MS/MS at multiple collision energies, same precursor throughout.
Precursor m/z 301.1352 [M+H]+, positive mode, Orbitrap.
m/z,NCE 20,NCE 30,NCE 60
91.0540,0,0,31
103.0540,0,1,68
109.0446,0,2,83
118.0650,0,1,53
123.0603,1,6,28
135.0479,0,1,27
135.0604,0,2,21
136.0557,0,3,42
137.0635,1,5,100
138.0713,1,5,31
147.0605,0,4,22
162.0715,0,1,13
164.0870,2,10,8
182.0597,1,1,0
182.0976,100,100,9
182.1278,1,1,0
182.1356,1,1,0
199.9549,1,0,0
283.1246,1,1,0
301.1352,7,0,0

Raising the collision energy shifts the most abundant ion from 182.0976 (C10H13FNO+) to 137.0635 (C8H8FN+).
Key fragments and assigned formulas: 182.0976 C10H13FNO+, 164.0870 C10H11FN+, 162.0715 C10H9FN+, 147.0605 C10H8F+, 138.0713 C8H9FN+, 137.0635 C8H8FN+, 136.0557 C8H7FN+, 135.0604 C9H8F+. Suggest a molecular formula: C17H17FN2O2. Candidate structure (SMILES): O=C(Nc1ccccc1)N1CCOC(c2ccc(F)cc2)C1.
